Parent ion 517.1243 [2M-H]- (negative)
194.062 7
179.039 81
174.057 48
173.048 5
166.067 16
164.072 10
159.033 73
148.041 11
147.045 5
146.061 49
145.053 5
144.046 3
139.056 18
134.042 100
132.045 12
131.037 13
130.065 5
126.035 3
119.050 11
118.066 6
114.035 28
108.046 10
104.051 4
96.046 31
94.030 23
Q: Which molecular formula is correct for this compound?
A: C11H11F2NO4
Q: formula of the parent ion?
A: C22H21F4N2O8-
Q: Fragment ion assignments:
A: 179.039 C9H6FNO2-; 146.061 C9H8NO-; 134.042 C5H6F2NO-; 96.046 C5H6NO-; 94.030 C5H4NO-
Q: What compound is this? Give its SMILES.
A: CC1(C(=O)NCc2ccc(C(=O)O)o2)CC1(F)F
Q: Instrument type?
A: Bruker timsTOF Pro 2
Q: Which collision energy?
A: 60 eV
Q: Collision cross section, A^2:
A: 210.7
